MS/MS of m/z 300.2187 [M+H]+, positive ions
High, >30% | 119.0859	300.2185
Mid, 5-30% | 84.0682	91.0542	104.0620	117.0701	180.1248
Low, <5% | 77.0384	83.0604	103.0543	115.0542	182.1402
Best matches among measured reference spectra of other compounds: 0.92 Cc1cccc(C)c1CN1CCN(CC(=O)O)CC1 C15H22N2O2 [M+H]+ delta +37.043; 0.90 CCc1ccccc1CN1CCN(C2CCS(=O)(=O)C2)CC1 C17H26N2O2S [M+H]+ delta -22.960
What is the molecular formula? C17H25N5
How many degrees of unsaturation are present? 8
Top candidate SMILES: C1CN(Cc2c(C)cccc2C)CCN1Cc1n[nH]c(C)n1
MS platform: Bruker timsTOF Pro 2
Which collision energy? stepped 20/40/60 eV
Collision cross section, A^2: 178.5
